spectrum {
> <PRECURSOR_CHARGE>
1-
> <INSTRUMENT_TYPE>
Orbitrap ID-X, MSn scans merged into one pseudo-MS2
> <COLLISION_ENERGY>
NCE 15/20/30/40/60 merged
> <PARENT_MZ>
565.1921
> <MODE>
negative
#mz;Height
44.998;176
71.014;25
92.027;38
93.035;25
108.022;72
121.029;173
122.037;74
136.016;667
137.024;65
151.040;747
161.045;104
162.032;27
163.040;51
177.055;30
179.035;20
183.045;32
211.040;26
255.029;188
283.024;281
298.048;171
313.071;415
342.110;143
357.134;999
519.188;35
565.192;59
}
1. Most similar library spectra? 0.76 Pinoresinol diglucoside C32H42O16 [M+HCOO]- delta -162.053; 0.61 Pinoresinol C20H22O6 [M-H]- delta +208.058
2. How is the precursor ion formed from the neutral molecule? [M+HCOO]-
3. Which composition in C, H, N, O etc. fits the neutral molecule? C26H32O11
4. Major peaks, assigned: 357.134 C20H21O6-, 342.110 C19H18O6-, 161.045 C6H9O5-, 151.040 C8H7O3-, 136.016 C7H4O3-, 122.037 C7H6O2-, 121.029 C7H5O2-, 44.998 CHO2-
5. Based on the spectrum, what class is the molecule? Lignans, neolignans and related compounds / Lignan glycosides
6. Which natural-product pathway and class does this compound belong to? Shikimates and Phenylpropanoids > Lignans
7. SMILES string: COc1cc(C2OCC3C(c4ccc(OC5OC(CO)C(O)C(O)C5O)c(OC)c4)OCC23)ccc1O
8. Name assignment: Epipinoresinol-4'-O-|A-D-glucoside
